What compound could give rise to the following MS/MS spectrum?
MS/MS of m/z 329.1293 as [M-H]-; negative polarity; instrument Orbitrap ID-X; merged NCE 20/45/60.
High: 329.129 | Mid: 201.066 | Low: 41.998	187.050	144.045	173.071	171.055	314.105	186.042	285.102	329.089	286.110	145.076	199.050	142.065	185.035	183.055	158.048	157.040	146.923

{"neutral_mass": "330.1368", "precursor_ion": "C21H17N2O2-", "fragments": "201.066 C11H9N2O2-; 187.050 C10H7N2O2-; 173.071 C10H9N2O-; 144.045 C9H6NO-; 41.998 CNO-", "diagnostic_ions": "41.998 = cyanate", "formula": "C21H18N2O2", "rdbe": "14", "groups": "amide, lactam, benzene ring", "smiles": "CN1C(=O)CCc2cc(NC(=O)c3cccc4ccccc34)ccc21"}
